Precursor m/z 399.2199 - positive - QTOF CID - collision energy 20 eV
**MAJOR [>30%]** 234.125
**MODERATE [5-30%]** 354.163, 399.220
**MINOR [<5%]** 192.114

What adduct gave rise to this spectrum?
[M+H]+
Which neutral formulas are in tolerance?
C22H27FN4O2 (+2.1 ppm), C12H28F2N10OS (-2.5 ppm), C11H27FN10O5 (-5.9 ppm); 72 CHNOPSFCl formulas within 10 ppm
What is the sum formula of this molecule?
C22H27FN4O2
Annotate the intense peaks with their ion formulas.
354.163 C20H21FN3O2+, 234.125 C12H16N3O2+
What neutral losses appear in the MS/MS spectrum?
C2H7N (dimethylamine or ethylamine) to 354.163
Which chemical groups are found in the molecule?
amide; lactam; benzene ring; pyrazole; aryl fluoride
Output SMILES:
CCN1C(=O)CCC(C(=O)N2CCc3cc(F)cc(C)c3C2)C1c1cnn(C)c1
